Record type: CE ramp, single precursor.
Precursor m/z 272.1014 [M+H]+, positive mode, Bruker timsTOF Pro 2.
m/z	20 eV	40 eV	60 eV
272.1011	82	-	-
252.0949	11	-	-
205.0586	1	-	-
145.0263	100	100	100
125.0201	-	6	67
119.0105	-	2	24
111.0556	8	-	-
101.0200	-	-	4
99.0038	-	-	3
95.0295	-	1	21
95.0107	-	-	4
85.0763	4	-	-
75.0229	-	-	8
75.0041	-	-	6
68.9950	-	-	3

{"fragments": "252.0949 C12H12F2N3O+, 145.0263 C7H4F3+, 125.0201 C7H3F2+, 95.0295 C6H4F+", "formula": "C12H12F3N3O", "smiles": "CC(C)c1nnc(NCc2cc(F)c(F)c(F)c2)o1"}
